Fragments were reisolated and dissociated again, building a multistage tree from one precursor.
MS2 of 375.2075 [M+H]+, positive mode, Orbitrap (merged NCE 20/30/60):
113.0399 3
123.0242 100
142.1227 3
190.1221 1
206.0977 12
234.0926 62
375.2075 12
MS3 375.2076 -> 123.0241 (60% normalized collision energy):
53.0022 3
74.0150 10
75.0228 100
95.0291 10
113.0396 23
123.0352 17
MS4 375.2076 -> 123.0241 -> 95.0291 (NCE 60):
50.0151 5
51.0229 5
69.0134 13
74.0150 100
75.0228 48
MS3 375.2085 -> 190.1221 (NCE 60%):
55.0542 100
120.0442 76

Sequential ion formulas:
C21H28FN2O3+ -(C14H24N2O2)-> C7H4FO+ -(CO)-> C6H4F+
C21H28FN2O3+ -(C9H12FNO2)-> C12H16NO+
1. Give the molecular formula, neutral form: C21H27FN2O3
2. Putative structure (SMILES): O=C(c1ccc(F)cc1)N1CCCC(C(=O)N2CCOC3CCCCC32)C1
3. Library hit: 4-[1-(4-fluorobenzoyl)piperidine-3-carbonyl]-octahydro-2H-1,4-benzoxazine
